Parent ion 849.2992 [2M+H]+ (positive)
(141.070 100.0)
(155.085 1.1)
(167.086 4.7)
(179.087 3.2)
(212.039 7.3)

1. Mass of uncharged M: 424.1457
2. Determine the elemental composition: C23H24N2O4S
3. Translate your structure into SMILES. CCNS(=O)(=O)c1cccc(C(=O)N2CC(OCc3cccc4ccccc34)C2)c1
4. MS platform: Bruker timsTOF Pro 2
5. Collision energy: 60 eV
6. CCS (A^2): 277.9
